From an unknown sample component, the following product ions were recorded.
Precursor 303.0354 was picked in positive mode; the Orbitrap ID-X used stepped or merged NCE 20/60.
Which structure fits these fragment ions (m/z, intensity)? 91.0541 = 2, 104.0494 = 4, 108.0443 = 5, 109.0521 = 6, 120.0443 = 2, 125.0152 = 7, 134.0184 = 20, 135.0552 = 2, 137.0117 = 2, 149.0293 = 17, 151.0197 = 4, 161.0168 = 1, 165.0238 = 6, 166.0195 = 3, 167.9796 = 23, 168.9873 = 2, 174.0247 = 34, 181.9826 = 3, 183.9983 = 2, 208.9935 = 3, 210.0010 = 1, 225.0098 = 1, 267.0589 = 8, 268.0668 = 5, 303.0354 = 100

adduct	[M+H]+
fragments	268.0668 C15H12N2OS+, 267.0589 C15H11N2OS+, 174.0247 C9H6N2S+, 125.0152 C7H6Cl+, 108.0443 C6H6NO+
neutral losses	Cl (a chlorine radical) to 268.0668; ClH (hydrogen chloride) to 267.0589
diagnostic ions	125.0152 = chlorobenzyl
formula	C15H11ClN2OS
rdbe	11
groups	phenol; aniline nitrogen; benzene ring; thiazole; aryl chloride
smiles	Oc1ccc(Nc2nc(-c3ccc(Cl)cc3)cs2)cc1
name	SKI II
